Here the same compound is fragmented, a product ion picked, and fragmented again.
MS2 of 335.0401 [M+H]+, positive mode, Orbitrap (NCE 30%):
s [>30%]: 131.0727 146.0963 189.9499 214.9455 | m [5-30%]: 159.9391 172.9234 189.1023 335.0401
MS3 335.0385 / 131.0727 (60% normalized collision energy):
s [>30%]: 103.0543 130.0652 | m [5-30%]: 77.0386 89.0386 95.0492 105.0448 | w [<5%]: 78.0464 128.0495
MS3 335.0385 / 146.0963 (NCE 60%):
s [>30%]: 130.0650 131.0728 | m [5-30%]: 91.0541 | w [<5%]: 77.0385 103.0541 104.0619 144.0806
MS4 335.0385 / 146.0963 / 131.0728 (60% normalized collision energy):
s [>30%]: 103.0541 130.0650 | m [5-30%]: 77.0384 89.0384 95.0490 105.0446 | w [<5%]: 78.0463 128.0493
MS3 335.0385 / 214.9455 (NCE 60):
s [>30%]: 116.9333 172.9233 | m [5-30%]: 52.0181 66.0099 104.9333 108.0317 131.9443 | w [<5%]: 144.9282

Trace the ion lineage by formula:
C15H16BrN2O2+, minus C6H7BrNO2 gives C9H9N+
C15H16BrN2O2+, minus C5H4BrNO2 gives C10H12N+, minus CH3 gives C9H9N+
C15H16BrN2O2+, minus C9H12 gives C6H4BrN2O2+
Q: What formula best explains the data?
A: C15H15BrN2O2
Q: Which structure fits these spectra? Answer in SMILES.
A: c1c(C)cc(C)c(C=NNC(=O)c2ccc(Br)o2)c1C
